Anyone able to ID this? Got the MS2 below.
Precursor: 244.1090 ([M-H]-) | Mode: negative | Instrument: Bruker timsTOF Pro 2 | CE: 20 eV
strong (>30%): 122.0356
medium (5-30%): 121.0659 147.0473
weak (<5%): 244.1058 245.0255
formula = C13H15N3O2
smiles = COc1cccc(CC(=O)Nc2cc(C)n[nH]2)c1
